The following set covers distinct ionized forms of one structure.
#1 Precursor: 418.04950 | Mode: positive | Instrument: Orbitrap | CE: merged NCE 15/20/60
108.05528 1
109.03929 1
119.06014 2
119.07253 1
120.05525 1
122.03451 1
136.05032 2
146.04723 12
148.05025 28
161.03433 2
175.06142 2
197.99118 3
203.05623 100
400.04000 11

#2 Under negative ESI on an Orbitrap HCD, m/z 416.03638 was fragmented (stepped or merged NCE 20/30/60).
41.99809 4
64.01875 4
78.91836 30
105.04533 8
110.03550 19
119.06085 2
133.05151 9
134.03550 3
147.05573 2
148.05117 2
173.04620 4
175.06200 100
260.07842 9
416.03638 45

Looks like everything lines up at 417.0422 from 418.04950 as [M+H]+; 417.0437 from 416.03638 as [M-H]- neutral.
Write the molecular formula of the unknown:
C17H16BrN5O3
Which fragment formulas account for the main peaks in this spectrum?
from the [M+H]+ precursor, 400.04000 C17H15BrN5O2+, 203.05623 C9H7N4O2+, 197.99118 C8H9BrN+, 148.05025 C7H6N3O+
2D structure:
Cc1c(C(=O)NCC(O)c2cccc(Br)c2)cnn1-c1ccc(=O)[nH]n1
